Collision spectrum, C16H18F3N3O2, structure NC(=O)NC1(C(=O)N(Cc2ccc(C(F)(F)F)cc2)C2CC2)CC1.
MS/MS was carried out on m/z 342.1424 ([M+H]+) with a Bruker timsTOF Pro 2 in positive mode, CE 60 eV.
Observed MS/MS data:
Big peaks: [109.0453, 159.0424]
Mid-size peaks: [99.0558]
Small peaks: [119.0302, 139.0366]
Collision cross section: 248.9
